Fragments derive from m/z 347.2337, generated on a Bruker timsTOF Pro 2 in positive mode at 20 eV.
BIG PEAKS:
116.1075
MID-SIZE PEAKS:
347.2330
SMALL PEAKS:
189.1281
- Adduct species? [M+H]+
- What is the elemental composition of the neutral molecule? C20H30N2O3
- RDB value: 7
- SMILES: c1ccc(CNC(=O)N(C)C2CCOCC2)cc1OC1CCCCC1
